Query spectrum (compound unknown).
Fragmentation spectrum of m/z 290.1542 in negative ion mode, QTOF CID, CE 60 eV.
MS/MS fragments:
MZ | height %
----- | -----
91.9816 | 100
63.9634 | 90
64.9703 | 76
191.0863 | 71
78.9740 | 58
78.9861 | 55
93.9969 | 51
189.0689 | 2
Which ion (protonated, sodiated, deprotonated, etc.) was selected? [M-H]-. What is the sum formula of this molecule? C12H25N3O3S. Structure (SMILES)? CCC(C)NC(=O)N1CCCCC1CNS(C)(=O)=O.
